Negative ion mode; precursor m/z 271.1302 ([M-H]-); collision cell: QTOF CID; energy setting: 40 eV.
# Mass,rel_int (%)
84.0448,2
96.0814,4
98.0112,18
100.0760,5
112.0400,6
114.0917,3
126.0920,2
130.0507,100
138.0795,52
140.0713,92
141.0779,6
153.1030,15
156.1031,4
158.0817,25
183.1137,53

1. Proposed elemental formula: C12H20N2O5
2. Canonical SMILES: CC(C)(C)C(=O)NCC(=O)N1CCOC(C(=O)O)C1
